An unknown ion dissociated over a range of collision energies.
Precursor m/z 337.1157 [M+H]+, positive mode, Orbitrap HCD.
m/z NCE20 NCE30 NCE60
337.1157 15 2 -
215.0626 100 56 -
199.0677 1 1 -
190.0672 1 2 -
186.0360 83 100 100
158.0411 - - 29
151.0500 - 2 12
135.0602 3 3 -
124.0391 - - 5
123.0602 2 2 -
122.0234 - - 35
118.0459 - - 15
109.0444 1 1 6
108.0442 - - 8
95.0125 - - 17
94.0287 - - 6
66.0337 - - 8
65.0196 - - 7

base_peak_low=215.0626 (C9H9F2N2O2+); base_peak_high=186.0360 (C8H6F2NO2+)
Q: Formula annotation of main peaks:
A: 215.0626 C9H9F2N2O2+, 186.0360 C8H6F2NO2+, 158.0411 C7H6F2NO+, 151.0500 C7H7N2O2+, 122.0234 C6H4NO2+
Q: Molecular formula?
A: C17H15F3N2O2
Q: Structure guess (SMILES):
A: O=C(c1ccc(OCC(F)F)nc1)N1CCC1c1cccc(F)c1
